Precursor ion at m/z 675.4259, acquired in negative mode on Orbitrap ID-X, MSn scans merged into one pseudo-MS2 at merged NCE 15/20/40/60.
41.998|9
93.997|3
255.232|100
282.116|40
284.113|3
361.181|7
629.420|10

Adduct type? [M+HCOO]-. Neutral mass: 630.4296. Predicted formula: C38H59FO6. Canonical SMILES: C1(O)CC2(C)C(CC(C)C2(O)C(=O)COC(=O)CCCCCCCCCCCCCCC)C2CCC3=CC(=O)C=CC3(C)C12F. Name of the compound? dexamethasone palmitate.
